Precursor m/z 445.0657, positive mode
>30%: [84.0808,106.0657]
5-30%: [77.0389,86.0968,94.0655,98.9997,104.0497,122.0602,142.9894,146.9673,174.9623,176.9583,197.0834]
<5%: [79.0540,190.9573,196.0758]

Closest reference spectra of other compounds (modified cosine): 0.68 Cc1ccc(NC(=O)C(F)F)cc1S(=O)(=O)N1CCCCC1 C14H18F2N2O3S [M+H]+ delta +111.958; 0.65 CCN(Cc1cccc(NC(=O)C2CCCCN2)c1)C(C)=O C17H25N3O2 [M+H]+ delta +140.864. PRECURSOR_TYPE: [M+H]+. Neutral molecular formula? C18H21ClN2O5S2. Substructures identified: phenol; aniline nitrogen; sulfonamide; benzene ring; piperidine; aryl chloride. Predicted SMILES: Cc1ccc(S(=O)(=O)N2CCCCC2)cc1NS(=O)(=O)c1cccc(Cl)c1O. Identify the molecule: 3-chloro-2-hydroxy-N-[2-methyl-5-(piperidine-1-sulfonyl)phenyl]benzene-1-sulfonamide. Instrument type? Bruker timsTOF Pro 2. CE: 60 eV. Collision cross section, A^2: 184.1.
